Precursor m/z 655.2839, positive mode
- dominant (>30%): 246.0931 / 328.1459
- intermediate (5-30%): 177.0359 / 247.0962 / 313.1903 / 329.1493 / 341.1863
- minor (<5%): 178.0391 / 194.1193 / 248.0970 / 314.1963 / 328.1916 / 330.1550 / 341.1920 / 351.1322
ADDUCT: [2M+H]+
FORMULA: C18H18FN3O2
FRAGMENTS: 328.1459 C18H19FN3O2+
INSTRUMENT: Bruker timsTOF Pro 2
COLLISION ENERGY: 40 eV
CCS: 247.4
